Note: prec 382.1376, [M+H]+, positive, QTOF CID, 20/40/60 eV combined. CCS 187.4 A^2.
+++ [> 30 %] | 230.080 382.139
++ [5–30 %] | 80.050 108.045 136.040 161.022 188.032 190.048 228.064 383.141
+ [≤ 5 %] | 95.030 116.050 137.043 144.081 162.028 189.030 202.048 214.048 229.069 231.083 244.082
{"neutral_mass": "381.1300", "precursor_ion": "C18H19F3N3O3+", "formula": "C18H18F3N3O3", "smiles": "c1(N2CCC(NC(=O)c3ncoc3C3CC3)C2)cccc(OC(F)(F)F)c1"}
